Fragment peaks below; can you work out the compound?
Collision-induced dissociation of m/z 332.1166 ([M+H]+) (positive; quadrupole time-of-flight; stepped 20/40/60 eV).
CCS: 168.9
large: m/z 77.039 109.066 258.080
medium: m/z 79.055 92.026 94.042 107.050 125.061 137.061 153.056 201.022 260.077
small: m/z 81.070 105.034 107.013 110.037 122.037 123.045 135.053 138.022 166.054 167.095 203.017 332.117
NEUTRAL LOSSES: C3H6O2 (C3H6O2 (methyl acetate or propionic acid)) to 258.080
FORMULA: C14H21NO6S
SMILES: CCOC(=O)C(C)N(C)S(=O)(=O)c1cc(OC)ccc1OC
